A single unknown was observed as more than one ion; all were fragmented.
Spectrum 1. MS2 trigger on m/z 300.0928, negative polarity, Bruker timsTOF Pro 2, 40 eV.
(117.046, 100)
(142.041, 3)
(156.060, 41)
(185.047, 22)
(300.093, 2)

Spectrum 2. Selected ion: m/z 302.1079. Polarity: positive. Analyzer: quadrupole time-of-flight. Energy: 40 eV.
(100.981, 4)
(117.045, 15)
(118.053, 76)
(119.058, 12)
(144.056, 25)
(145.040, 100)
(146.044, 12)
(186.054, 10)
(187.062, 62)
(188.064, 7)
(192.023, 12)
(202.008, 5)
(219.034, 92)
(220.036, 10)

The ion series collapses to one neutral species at 301.1001 from 300.0928 as [M-H]-, 301.1006 from 302.1079 as [M+H]+.
Determine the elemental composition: C14H15N5OS
Which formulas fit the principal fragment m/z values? from the [M+H]+ precursor, 145.040 C8H5N2O+, 144.056 C8H6N3+, 118.053 C7H6N2+, 117.045 C7H5N2+
Annotated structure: CC(C)(C)c1nsc(NC(=O)c2ccc3[nH]cnc3c2)n1
